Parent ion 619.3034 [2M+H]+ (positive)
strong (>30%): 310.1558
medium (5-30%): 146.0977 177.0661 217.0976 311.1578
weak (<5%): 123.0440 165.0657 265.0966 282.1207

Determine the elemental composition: C18H19N3O2. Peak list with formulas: 310.1558 C18H20N3O2+; 217.0976 C12H13N2O2+; 177.0661 C9H9N2O2+; 146.0977 C10H12N+. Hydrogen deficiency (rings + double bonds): 11. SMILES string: COc1ccc2oc(N3CCC(Cc4ccncc4)C3)nc2c1. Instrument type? Bruker timsTOF Pro 2. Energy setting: 60 eV. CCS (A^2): 235.7.
